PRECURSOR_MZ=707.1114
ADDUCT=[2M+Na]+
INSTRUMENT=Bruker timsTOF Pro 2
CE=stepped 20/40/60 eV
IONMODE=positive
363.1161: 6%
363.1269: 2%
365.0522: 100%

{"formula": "C15H10F4N2O3", "precursor_ion": "C30H20F8N4NaO6+"}
